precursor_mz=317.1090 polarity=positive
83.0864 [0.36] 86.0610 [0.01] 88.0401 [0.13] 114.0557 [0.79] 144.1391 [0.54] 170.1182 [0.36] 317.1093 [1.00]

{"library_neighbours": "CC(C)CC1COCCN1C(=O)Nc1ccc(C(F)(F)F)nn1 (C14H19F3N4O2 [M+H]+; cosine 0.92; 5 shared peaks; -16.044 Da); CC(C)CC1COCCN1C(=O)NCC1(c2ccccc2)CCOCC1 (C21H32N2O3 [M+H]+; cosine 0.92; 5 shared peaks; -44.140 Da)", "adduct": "[M+H]+", "candidate_formulas": "C14H21ClN2O2S (+1.6 ppm), C13H21N2O3PS (+2.1 ppm), C10H14F2N8S (-4.1 ppm), C16H22Cl2O2 (+6.4 ppm), C7H15F3N8OS (-7.7 ppm); 61 CHNOPSFCl formulas within 10 ppm", "formula": "C14H21ClN2O2S", "smiles": "Cc1csc(Cl)c1NC(=O)N1CCOCC1CC(C)C", "instrument": "Bruker timsTOF Pro 2", "collision_energy": "20 eV", "ccs": "170.5"}
